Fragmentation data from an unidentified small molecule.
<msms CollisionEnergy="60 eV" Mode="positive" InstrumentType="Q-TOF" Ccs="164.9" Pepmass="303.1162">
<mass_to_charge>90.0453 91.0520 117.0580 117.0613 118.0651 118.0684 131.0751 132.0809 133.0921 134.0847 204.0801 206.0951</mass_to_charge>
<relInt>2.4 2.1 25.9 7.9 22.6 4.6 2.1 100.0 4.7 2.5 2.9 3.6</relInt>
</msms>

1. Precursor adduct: [M+H]+
2. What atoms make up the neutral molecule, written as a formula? C16H18N2O2S
3. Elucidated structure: Cc1ccc2c(c1)N(Cc1ccccc1S(N)(=O)=O)CC2
